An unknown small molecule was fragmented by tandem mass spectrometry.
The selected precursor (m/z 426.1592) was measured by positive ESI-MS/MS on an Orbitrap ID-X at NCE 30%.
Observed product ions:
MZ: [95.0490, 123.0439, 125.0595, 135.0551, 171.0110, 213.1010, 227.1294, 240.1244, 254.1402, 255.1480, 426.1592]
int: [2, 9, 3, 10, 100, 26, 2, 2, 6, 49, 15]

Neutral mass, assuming [M+H]+: 426.1592 - 1.0073 = 425.1519 Da.
Mass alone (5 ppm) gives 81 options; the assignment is C21H23N5O3S, error -0.6 ppm, RDBE 13.
Taking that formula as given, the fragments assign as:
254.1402 C14H16N5+, loss of C7H8O3S
171.0110 C7H7O3S+, loss of C14H17N5
Fragment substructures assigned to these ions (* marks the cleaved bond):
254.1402 *N(C)c1nc2ccccc2n2c(CC(C)C)nnc12
171.0110 *S(=O)(=O)c1ccc(OC)cc1
Match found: C21H23N5O3S / COc1ccc(S(=O)(=O)N(C)c2nc3ccccc3n3c(CC(C)C)nnc23)cc1
